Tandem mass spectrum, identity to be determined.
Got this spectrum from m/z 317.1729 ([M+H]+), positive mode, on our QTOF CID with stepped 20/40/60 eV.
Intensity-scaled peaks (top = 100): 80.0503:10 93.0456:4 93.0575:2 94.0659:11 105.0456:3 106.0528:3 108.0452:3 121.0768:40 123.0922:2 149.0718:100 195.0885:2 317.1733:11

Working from [M+H]+: M = 317.1729 - 1.0073 = 316.1656 Da.
formula_candidates=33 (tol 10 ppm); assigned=C15H20N6O2; error=+2.7 ppm; rdbe=9
Interpretation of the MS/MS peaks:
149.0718 C8H9N2O+, loss of C7H12N4O
121.0768 C7H9N2+, loss of C8H12N4O2
108.0452 C6H6NO+, loss of C9H15N5O
106.0528 C6H6N2+, loss of C9H15N4O2
105.0456 C6H5N2+, loss of C9H16N4O2
94.0659 C6H8N+, loss of C9H13N5O2
93.0456 C5H5N2+, loss of C10H16N4O2
80.0503 C5H6N+, loss of C10H15N5O2
Substructure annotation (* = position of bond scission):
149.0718 *C(=O)c1cn(C)nc1C1CC1
121.0768 *c1cn(C)nc1C1CC1
108.0452 *C(=O)N1CCCC(*)C1
106.0528 *c1cn(*)nc1C1CC1
Hence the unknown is c1(C(=O)N2CCCC(c3nc(=O)[nH][nH]3)C2)cn(C)nc1C1CC1, corresponding to C15H20N6O2.
